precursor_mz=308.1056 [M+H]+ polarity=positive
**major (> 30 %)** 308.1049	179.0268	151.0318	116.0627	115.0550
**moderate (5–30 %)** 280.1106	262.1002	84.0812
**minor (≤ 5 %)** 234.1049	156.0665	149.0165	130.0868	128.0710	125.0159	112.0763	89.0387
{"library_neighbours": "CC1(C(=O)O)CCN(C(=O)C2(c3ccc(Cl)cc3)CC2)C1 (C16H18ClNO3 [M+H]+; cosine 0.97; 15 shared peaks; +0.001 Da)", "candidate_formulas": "C12H19FNO5P (-0.5 ppm), C16H18ClNO3 (+2.6 ppm), C12H11F2N7O (-3.2 ppm), C11H18FN3O4S (-6.1 ppm), C10H13N9OS (+6.3 ppm); 46 CHNOPSFCl formulas within 10 ppm", "formula": "C16H18ClNO3", "fragments": "151.0318 C9H8Cl+, 116.0627 C9H8+, 115.0550 C9H7+", "diagnostic_ions": "125.0159 = chlorobenzyl", "groups": "carboxylic acid, amide, benzene ring, pyrrolidine, aryl chloride", "smiles": "CC1(C(=O)O)CCN(C(=O)C2(c3cccc(Cl)c3)CC2)C1", "instrument": "Bruker timsTOF Pro 2", "collision_energy": "20/40/60 eV combined", "ccs": "169.8"}
